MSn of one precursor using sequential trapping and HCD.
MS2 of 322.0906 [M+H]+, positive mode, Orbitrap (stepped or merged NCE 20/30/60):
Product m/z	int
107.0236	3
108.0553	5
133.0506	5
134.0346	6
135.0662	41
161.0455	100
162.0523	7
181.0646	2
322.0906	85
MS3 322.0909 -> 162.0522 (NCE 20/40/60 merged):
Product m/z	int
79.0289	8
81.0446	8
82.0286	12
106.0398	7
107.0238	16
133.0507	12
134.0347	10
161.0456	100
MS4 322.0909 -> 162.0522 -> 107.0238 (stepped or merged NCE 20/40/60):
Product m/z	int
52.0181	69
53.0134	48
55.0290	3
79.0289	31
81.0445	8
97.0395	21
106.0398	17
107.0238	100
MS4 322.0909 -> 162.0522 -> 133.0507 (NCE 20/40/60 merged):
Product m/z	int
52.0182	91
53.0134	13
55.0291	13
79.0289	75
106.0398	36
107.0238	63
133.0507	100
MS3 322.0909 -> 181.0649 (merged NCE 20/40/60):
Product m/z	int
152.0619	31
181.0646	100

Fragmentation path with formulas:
C14H11F3N5O+ -(C7H4N4O)-> C7H7F3N+
Question: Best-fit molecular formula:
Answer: C14H10F3N5O
Question: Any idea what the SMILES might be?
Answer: O=C(Nc1cccc(C(F)(F)F)c1)Nc1cccn2ncnc12
Question: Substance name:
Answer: 3-{[1,2,4]TRIAZOLO[1,5-A]PYRIDIN-8-YL}-1-[3-(TRIFLUOROMETHYL)PHENYL]UREA
